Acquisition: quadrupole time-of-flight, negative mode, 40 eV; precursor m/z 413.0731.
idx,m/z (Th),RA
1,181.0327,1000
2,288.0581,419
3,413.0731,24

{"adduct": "[M-H]-", "neutral_mass": "414.0805", "formula": "C21H19ClN2O3S", "precursor_ion": "C21H18ClN2O3S-", "fragments": "181.0327 C9H9O2S-", "groups": "sulfonamide, benzene ring, pyridine, aryl chloride", "smiles": "O=c1ccc(NS(=O)(=O)c2ccc3c(c2)CCC3)cn1Cc1ccccc1Cl", "name": "N-{1-[(2-chlorophenyl)methyl]-6-oxo-1,6-dihydropyridin-3-yl}-2,3-dihydro-1H-indene-5-sulfonamide"}
